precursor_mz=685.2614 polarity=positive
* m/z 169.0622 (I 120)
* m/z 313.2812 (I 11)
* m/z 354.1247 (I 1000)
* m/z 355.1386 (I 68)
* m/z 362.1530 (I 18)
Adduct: [2M+Na]+
Formula: C17H21N3O2S
Fragments: 354.1247 C17H21N3NaO2S+, 169.0622 C10H10NaO+
Smiles: Cc1cc(CNC(=O)C(c2ccccc2)N2CCSCC2)no1
Instrument: Bruker timsTOF Pro 2
Collision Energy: 60 eV
Ccs: 263.6
